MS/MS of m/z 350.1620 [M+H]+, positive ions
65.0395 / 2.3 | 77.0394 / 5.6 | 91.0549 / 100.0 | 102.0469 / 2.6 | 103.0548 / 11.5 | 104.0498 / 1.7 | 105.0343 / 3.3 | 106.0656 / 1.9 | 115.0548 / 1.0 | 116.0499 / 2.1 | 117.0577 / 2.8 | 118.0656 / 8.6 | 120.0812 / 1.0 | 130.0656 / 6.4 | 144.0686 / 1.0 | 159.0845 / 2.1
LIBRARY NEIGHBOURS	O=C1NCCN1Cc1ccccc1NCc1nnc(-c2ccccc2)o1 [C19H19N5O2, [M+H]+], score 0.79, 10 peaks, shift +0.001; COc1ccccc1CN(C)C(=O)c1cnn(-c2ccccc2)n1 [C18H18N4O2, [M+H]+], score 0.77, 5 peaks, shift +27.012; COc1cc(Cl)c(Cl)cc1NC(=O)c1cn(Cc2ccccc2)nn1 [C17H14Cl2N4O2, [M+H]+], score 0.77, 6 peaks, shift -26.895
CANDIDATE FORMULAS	C19H19N5O2 (+2.4 ppm), C13H26F3NO4S (+3.6 ppm), C14H25FN3O4P (-5.6 ppm); 55 CHNOPSFCl formulas within 10 ppm
FORMULA	C19H19N5O2
DIAGNOSTIC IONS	91.0549 = benzyl/tropylium; 77.0394 = phenyl
GROUPS	amide; benzene ring
SMILES	O=C(CNC(=O)Cn1cc(-c2ccccc2)nn1)NCc1ccccc1
INSTRUMENT	Bruker timsTOF Pro 2
COLLISION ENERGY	60 eV
CCS	189.0
